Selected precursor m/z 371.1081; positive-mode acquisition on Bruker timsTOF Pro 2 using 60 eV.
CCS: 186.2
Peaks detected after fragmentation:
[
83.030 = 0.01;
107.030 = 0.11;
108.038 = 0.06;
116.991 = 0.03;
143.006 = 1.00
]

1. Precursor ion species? [M+H]+
2. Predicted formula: C19H16ClFN4O
3. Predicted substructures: benzene ring, pyrimidine, aryl fluoride, aryl chloride
4. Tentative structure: CCCc1nc2c3ccccc3n(Cc3ccc(F)cc3Cl)c(=O)n2n1
